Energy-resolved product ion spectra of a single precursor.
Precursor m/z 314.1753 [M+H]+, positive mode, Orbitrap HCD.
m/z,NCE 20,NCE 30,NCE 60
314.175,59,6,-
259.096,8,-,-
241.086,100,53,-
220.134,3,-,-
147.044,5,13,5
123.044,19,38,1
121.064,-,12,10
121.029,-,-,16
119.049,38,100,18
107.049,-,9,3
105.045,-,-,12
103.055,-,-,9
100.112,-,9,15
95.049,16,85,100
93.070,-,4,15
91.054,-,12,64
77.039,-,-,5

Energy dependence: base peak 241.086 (C15H13O3+) at low CE -> 95.049 (C6H7O+) at high CE.
Q: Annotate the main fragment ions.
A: 241.086 C15H13O3+, 147.044 C9H7O2+, 123.044 C7H7O2+, 121.064 C8H9O+, 121.029 C7H5O2+, 119.049 C8H7O+, 95.049 C6H7O+, 93.070 C7H9+
Q: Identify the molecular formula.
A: C19H23NO3
Q: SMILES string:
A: CCN(CC)C(=O)c1ccccc1OCCOc1ccccc1
